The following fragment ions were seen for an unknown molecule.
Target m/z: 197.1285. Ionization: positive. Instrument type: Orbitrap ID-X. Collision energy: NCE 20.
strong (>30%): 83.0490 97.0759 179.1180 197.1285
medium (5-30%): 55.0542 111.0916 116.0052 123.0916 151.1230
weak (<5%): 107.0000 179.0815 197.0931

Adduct [M+H]+ -> M = 197.1285 - 1.0073 = 196.1212 Da
Note: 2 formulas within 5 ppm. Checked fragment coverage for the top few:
C10H16N2O2 +0.2 ppm, 96%
C5H17ClN6 +4.6 ppm, 0%
m/z 83.0490: C5H7O+ (C10H16N2O2); unassigned (C5H17ClN6).
Scoring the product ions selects C10H16N2O2 (mass error +0.2 ppm, RDBE 4).
Interpreting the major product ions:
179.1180 C10H15N2O+, loss of water (H2O)
151.1230 C9H15N2+, loss of formic acid (or H2O + CO) (CH2O2)
123.0916 C7H11N2+, loss of C3H6O2
111.0916 C6H11N2+, loss of C4H6O2
97.0759 C5H9N2+, loss of C5H8O2
83.0490 C5H7O+, loss of C5H10N2O
55.0542 C4H7+, loss of C6H10N2O2
The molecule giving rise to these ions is Cc1cc(C)n(C(C)C(C)C(=O)O)n1 (C10H16N2O2).
